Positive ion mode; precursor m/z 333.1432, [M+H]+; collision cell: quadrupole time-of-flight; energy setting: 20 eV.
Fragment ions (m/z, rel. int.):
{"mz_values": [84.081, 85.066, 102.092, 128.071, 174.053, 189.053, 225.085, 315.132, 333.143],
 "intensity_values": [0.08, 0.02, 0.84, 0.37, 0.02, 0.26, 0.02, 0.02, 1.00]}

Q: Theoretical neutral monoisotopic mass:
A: 332.1348
Q: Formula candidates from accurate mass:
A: C10H25N2O8P (+3.2 ppm), C15H19F3N2O3 (+3.5 ppm), C13H16N8O3 (+4.2 ppm), C9H22ClFN6O4 (-4.8 ppm), C11H26FN2O4PS (+7.3 ppm); 62 CHNOPSFCl formulas within 10 ppm
Q: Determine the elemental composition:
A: C15H19F3N2O3
Q: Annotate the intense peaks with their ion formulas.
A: 189.053 C9H8F3O+, 128.071 C6H10NO2+, 102.092 C5H12NO+, 84.081 C5H10N+
Q: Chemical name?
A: (2S)-2-(hydroxymethyl)-N-[2,2,2-trifluoro-1-(4-methoxyphenyl)ethyl]pyrrolidine-1-carboxamide
Q: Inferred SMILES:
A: COc1ccc(C(NC(=O)N2CCCC2CO)C(F)(F)F)cc1
